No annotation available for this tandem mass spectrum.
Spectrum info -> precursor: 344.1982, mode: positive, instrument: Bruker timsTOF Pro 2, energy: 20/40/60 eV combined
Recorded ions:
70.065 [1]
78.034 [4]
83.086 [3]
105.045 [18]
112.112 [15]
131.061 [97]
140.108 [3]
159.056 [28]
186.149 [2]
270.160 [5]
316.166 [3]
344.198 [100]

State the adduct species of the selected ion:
[M+H]+
What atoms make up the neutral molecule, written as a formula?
C19H25N3O3
Assigned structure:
CCOC(=O)C1(C(C)C)CCN(C(=O)Cc2cn3ccccc3n2)C1
Identity:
ethyl 1-(2-{imidazo[1,2-a]pyridin-2-yl}acetyl)-3-(propan-2-yl)pyrrolidine-3-carboxylate
